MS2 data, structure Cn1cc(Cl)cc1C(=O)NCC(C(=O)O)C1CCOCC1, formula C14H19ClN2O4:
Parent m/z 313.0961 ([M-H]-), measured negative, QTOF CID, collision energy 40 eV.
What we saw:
(114.0112, 0.25)
(125.0602, 0.03)
(143.0716, 0.30)
(157.0176, 1.00)
